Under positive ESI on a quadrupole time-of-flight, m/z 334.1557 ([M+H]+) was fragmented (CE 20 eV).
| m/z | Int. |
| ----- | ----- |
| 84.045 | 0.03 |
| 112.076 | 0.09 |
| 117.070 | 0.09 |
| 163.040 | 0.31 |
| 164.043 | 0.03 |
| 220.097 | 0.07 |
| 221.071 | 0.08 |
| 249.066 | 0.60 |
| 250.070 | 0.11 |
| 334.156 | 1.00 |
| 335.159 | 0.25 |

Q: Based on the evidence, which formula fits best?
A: C20H19N3O2
Q: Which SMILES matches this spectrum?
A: CCN(C(=O)c1nn(-c2ccccc2)c(=O)c2ccccc12)C1CC1
